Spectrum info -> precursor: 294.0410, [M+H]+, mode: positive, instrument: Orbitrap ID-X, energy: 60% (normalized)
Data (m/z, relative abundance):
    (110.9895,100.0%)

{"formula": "C11H10F3NO3S", "smiles": "O=C(c1cccs1)N1CCC(C(=O)O)(C(F)(F)F)C1"}
